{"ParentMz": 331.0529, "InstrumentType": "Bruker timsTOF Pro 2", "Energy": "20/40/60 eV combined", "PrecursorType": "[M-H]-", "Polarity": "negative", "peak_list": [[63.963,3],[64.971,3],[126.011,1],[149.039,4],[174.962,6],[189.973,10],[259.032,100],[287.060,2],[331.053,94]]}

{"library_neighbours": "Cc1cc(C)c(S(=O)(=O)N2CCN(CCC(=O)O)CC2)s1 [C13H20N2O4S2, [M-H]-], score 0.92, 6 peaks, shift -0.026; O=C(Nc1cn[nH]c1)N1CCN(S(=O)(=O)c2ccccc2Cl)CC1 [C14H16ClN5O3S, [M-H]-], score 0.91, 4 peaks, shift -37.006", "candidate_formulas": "C13H17ClN2O4S (+1.3 ppm), C13H20Cl2F2OS (+6.6 ppm), C17H9ClN6 (+7.4 ppm); 99 CHNOPSFCl formulas within 10 ppm", "formula": "C13H17ClN2O4S", "precursor_ion": "C13H16ClN2O4S-", "groups": "carboxylic acid, tertiary amine, sulfonamide, benzene ring, piperazine, aryl chloride", "smiles": "O=C(O)CCN1CCN(S(=O)(=O)c2ccccc2Cl)CC1"}
